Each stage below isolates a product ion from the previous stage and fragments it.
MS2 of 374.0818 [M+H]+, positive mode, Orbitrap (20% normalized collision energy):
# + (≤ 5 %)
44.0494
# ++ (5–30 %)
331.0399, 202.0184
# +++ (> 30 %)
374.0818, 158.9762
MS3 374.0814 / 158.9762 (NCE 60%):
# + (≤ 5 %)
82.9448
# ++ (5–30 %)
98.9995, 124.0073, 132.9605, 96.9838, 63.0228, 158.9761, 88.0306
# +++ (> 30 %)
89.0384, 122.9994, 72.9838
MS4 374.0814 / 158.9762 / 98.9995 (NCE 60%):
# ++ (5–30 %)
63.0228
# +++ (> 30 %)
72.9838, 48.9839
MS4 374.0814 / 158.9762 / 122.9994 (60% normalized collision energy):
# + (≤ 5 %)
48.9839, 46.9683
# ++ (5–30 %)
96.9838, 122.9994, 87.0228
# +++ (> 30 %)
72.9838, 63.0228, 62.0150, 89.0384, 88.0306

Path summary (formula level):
C19H18Cl2N3O+, minus C12H13N3O gives C7H5Cl2+, minus C2HCl gives C5H4Cl+
C19H18Cl2N3O+, minus C12H13N3O gives C7H5Cl2+, minus ClH gives C7H4Cl+
{"formula": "C19H17Cl2N3O", "smiles": "C1(=O)CC(c2nc3ccccc3n2Cc2ccc(Cl)c(Cl)c2)CN1C"}
